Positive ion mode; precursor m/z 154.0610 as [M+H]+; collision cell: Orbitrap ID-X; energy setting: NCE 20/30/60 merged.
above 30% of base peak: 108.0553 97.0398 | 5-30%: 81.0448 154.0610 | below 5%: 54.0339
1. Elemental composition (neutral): C6H7N3O2
2. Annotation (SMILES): n1cccnc1NCC(=O)O
